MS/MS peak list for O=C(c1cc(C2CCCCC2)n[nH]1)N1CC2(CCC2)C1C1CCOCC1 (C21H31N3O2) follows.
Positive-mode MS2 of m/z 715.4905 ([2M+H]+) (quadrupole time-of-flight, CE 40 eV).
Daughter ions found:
105.0703,4|165.1280,5|177.1023,61|194.1297,51|206.1295,88|340.2364,5|
358.2490,100
CCS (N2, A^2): 286.2
